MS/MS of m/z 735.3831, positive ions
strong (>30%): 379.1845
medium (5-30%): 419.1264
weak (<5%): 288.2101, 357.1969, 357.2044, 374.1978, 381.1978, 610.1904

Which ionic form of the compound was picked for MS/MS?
[2M+Na]+
Determine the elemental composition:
C18H24N6O2
Instrument:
Bruker timsTOF Pro 2
Energy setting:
stepped 20/40/60 eV
